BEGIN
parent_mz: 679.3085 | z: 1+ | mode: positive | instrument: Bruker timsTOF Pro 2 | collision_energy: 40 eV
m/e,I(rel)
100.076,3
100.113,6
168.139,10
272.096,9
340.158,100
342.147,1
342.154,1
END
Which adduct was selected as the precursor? [2M+H]+
Neutral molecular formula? C17H25NO4S
Which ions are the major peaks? 340.158 C17H26NO4S+; 272.096 C12H18NO4S+; 168.139 C10H18NO+
SMILES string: CN(C(=O)CCCOc1ccc(S(C)(=O)=O)cc1)C1CCCC1
